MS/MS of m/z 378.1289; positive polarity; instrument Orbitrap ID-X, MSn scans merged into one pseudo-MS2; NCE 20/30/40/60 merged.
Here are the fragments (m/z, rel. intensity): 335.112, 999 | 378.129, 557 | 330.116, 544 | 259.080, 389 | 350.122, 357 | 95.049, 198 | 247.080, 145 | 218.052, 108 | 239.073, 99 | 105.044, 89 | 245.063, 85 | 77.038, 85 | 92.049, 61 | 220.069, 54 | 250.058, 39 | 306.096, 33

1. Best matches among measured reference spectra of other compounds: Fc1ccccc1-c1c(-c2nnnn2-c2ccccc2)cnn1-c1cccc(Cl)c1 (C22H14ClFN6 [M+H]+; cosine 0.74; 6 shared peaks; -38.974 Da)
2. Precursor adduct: [M+H]+
3. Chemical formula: C16H14F3N7O
4. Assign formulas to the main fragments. 220.069 C8H9F3N3O+; 77.038 C6H5+
5. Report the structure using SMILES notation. c1(-c2cnc(N3CCOCC3)nc2C(F)(F)F)nnnn1-c1ccccc1
